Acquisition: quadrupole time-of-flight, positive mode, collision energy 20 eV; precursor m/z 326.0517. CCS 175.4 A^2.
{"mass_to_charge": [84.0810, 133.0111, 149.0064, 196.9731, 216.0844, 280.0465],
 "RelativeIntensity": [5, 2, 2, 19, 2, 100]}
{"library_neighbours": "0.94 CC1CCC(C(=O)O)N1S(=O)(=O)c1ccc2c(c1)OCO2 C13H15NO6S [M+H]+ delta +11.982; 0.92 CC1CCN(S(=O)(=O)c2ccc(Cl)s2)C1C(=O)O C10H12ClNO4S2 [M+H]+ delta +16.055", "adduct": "[M+H]+", "formula": "C14H15NO4S2", "fragments": "280.0465 C13H14NO2S2+, 196.9731 C8H5O2S2+, 84.0810 C5H10N+", "smiles": "O=C(O)C1CCCCN1S(=O)(=O)c1csc2ccccc12", "name": "1-(1-benzothiophene-3-sulfonyl)piperidine-2-carboxylic acid"}
